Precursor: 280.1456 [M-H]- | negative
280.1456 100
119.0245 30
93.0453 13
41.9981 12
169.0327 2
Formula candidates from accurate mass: C17H19N3O (+0.2 ppm), C9H21ClFN7 (-0.8 ppm), C7H17F2N9O (+1.6 ppm); 6 CHNOPSFCl formulas within 5 ppm
Proposed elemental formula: C17H19N3O
Compound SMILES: O=C(Nc1ccncc1)N1CCC(Cc2ccccc2)C1
Instrument: Orbitrap ID-X
CE: NCE 20/45/60 merged
